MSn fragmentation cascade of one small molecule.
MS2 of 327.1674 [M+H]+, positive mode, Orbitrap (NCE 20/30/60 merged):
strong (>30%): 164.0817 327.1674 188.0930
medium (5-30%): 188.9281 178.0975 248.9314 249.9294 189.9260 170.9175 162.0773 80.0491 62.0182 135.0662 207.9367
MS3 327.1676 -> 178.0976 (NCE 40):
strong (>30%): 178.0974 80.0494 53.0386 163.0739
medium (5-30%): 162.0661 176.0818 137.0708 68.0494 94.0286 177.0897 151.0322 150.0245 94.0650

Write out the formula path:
C15H19N8O+ -(C6H7N5)-> C9H12N3O+
1. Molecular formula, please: C15H18N8O
2. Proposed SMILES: Cc1nnc2ccc(N3CC(N(C)c4nccn(C)c4=O)C3)nn12
